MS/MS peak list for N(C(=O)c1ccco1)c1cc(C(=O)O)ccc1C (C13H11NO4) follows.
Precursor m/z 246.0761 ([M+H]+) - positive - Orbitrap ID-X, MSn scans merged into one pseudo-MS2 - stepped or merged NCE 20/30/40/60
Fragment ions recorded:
mass=63.023;height=4 mass=65.038;height=4 mass=77.038;height=5 mass=79.054;height=15 mass=81.033;height=10 mass=89.038;height=6 mass=91.054;height=7 mass=95.013;height=59 mass=95.049;height=12 mass=107.049;height=5 mass=115.054;height=23 mass=117.070;height=11 mass=126.046;height=5 mass=143.073;height=8 mass=144.081;height=32 mass=145.065;height=11 mass=172.076;height=50 mass=200.071;height=37 mass=228.065;height=100 mass=246.076;height=8
